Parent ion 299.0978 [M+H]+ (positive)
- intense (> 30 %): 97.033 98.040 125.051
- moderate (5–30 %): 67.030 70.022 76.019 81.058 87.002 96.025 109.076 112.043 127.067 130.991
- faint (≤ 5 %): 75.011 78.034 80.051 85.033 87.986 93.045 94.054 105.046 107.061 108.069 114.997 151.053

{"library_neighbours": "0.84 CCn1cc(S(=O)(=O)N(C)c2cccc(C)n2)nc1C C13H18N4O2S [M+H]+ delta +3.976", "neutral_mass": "298.0900", "formula": "C12H15FN4O2S", "precursor_ion": "C12H16FN4O2S+", "groups": "sulfonamide, pyridine, imidazole, aryl fluoride", "smiles": "CC(C)n1cnc(S(=O)(=O)N(C)c2ncccc2F)c1", "instrument": "Bruker timsTOF Pro 2", "collision_energy": "60 eV", "ccs": "163.6"}
